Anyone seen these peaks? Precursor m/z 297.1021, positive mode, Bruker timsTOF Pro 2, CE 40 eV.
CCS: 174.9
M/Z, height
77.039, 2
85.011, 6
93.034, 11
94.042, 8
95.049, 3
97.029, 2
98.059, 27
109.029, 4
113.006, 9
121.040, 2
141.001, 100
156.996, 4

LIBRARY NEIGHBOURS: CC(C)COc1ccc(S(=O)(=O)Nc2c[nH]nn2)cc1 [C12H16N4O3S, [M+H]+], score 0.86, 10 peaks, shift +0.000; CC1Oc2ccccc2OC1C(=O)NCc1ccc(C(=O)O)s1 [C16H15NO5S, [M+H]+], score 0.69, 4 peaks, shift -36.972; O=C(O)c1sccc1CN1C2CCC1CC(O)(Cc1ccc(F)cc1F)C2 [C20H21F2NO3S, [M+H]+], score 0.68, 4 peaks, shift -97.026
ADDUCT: [M+H]+
FORMULA: C12H16N4O3S
NAME: N-(4-methyl-1H-1,2,3-triazol-5-yl)-4-(propan-2-yloxy)benzene-1-sulfonamide
SMILES: Cc1nn[nH]c1NS(=O)(=O)c1ccc(OC(C)C)cc1
